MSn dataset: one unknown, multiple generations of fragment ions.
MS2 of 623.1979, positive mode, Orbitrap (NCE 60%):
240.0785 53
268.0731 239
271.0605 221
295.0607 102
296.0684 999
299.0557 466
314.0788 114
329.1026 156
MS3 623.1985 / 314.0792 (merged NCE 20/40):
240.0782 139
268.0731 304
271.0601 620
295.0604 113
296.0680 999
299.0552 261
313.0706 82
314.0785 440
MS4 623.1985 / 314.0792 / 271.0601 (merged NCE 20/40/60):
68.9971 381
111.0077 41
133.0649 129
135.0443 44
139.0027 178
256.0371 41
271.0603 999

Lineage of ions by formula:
C29H35O15+, minus C12H21O9 gives C17H14O6+, minus C2H3O gives C15H11O5+
{"adduct": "[M+H]+", "formula": "C29H34O15", "class": "Isoflavonoids / Isoflavonoid O-glycosides", "smiles": "COc1ccc(-c2coc3c(OC)c(OC)cc(OC4OC(CO)C(O)C(O)C4OC4OCC(O)C(O)C4O)c3c2=O)cc1"}
